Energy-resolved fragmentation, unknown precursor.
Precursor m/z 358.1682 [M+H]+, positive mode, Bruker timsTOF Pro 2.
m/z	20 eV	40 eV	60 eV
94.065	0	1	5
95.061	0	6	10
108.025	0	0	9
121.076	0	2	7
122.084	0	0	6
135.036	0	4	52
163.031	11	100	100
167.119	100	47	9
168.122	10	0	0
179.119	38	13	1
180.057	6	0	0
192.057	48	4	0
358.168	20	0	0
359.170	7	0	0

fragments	192.057 C9H7FN3O+, 163.031 C8H4FN2O+, 135.036 C7H4FN2+, 95.061 C5H7N2+
formula	C18H20FN5O2
smiles	Cn1nccc1C1OCCCC1CNC(=O)c1cc(F)cc2[nH]cnc12
name	6-fluoro-N-{[(2R,3S)-2-(1-methyl-1H-pyrazol-5-yl)oxan-3-yl]methyl}-1H-1,3-benzodiazole-4-carboxamide
